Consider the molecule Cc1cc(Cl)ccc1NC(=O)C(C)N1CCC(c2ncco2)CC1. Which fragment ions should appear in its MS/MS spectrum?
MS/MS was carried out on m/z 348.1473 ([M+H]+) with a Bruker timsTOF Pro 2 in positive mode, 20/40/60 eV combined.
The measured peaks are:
179.118 100 (C10H15N2O+); 348.148 31 (C18H23ClN3O2+); 122.060 18 (C7H8NO+); 110.097 14 (C7H12N+); 136.076 9 (C8H10NO+); 110.060 4 (C6H8NO+)
CCS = 185.3
